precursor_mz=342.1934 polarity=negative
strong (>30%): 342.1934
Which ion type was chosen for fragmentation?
[M-H]-
Give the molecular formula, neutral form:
C18H25N5O2
Which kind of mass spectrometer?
Orbitrap ID-X
Which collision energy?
NCE 20%
